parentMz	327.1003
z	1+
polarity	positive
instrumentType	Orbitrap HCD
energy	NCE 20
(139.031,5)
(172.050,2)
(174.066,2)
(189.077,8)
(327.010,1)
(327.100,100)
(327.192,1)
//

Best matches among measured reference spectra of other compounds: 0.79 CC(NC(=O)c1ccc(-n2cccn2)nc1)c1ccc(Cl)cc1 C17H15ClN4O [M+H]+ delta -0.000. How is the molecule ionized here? [M+H]+. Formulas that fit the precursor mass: C17H15ClN4O (-1.3 ppm), C13H24FO2PS2 (-2.8 ppm), C14H24ClFOS2 (-3.3 ppm), C14H15FN2O6 (+4.9 ppm); 37 CHNOPSFCl formulas within 5 ppm. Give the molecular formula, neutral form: C17H15ClN4O. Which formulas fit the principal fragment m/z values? 189.077 C9H9N4O+, 139.031 C8H8Cl+. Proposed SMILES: CC(NC(=O)c1cn[nH]c1-c1cccnc1)c1ccc(Cl)cc1.
